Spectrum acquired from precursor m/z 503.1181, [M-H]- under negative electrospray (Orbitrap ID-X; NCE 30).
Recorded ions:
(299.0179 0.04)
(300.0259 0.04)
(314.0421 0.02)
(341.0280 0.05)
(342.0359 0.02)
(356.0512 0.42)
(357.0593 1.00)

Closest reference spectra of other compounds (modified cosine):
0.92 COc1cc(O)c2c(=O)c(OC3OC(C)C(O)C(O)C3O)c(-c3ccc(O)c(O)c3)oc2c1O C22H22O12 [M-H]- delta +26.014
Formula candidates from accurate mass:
C21H27ClF5O4P (-0.4 ppm), C24H24O12 (-2.8 ppm), C27H25ClF3O2P (+4.2 ppm), C17H32ClF3O7S2 (+4.7 ppm); 257 CHNOPSFCl formulas within 5 ppm
Formula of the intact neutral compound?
C24H24O12
Q: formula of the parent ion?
C24H23O12-
Substructure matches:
ester, phenol, alcohol, methoxy, glycoside, benzene ring
SMILES:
COc1cc(O)c2c(=O)c(OC3OC(C)C(O)C(O)C3O)c(-c3ccc(O)cc3)oc2c1OC(C)=O
